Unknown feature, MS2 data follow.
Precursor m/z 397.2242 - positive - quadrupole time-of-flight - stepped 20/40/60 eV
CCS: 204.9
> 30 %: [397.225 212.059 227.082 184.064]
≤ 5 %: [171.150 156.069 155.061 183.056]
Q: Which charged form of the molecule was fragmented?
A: [M+H]+
Q: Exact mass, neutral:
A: 396.2161
Q: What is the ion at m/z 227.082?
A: C13H11N2O2+
Q: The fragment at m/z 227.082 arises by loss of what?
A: C9H18N2O
Q: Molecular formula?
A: C22H28N4O3
Q: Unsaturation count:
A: 11
Q: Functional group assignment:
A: amide, methoxy, tertiary amine, aniline nitrogen, benzene ring, pyridine, piperazine
Q: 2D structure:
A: COc1ccccc1Nc1ncccc1C(=O)N1CCN(C2CCOCC2)CC1
Q: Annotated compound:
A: N-(2-methoxyphenyl)-3-[4-(oxan-4-yl)piperazine-1-carbonyl]pyridin-2-amine
